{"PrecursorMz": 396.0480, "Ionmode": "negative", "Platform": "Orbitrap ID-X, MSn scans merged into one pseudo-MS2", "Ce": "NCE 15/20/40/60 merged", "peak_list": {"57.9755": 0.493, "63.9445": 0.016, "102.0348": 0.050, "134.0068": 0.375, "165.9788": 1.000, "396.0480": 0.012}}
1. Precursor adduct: [M-H]-
2. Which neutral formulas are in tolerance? C19H15N3O3S2 (-0.5 ppm), C13H20ClF4NO2S2 (-1.9 ppm), C14H15F3NO7P (+3.7 ppm), C19H9F6NO2 (+3.8 ppm); 97 CHNOPSFCl formulas within 5 ppm
3. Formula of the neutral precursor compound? C19H15N3O3S2
4. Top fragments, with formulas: 165.9788 C7H4NS2-; 134.0068 C7H4NS-
5. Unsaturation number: 14
6. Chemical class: Phenylpropanoids and polyketides > Cinnamic acids and derivatives > Hydroxycinnamic acids and derivatives
7. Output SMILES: COc1cc(C=C(C#N)C(N)=O)cc(CSc2nc3ccccc3s2)c1O
8. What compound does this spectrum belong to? Tyrphostin AG 825
